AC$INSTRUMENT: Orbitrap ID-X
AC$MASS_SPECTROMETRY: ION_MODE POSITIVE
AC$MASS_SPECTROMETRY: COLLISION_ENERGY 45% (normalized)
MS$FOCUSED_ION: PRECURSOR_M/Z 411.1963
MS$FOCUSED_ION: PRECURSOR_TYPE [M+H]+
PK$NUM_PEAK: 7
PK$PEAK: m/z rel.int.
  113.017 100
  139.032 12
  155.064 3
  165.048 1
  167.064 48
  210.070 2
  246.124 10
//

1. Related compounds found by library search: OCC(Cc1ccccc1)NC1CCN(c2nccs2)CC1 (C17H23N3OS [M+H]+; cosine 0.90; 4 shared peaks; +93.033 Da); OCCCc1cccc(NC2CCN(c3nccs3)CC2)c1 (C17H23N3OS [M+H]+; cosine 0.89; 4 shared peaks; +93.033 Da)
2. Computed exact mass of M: 410.1889
3. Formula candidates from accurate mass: C15H25F3N6O4 (+0.2 ppm), C21H26N6OS (+0.3 ppm), C13H28ClFN10S (-0.4 ppm), C16H21F3N10 (-3.1 ppm), C14H30ClF3N4O4 (-4.3 ppm); 59 CHNOPSFCl formulas within 5 ppm
4. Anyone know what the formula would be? C21H26N6OS
5. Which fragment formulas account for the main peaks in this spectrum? 167.064 C8H11N2S+; 155.064 C7H11N2S+; 139.032 C6H7N2S+; 113.017 C4H5N2S+
6. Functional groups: amide; benzene ring; piperidine; thiazole
7. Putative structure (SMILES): Cc1nc(C(=O)NC2CCN(c3nccs3)CC2)nn1-c1ccccc1C(C)C
